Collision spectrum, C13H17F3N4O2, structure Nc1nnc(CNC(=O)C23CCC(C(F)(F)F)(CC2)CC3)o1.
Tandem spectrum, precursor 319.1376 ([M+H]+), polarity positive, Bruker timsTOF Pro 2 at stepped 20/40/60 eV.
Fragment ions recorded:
# mz Intensity
177.089 100
135.042 64
319.138 35
115.036 29
205.084 7
157.083 5
CCS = 173.3
